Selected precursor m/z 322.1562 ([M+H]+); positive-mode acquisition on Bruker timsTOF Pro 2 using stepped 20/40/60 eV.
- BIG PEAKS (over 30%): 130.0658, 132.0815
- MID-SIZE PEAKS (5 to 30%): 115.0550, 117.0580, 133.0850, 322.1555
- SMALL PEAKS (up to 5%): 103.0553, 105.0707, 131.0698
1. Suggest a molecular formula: C19H19N3O2
2. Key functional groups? amide, lactam, secondary amine, benzene ring
3. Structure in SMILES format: C1Cc2ccc(NC(=O)C3Cc4ccccc4CN3)cc2NC1=O
4. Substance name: N-(2-oxo-1,2,3,4-tetrahydroquinolin-7-yl)-1,2,3,4-tetrahydroisoquinoline-3-carboxamide
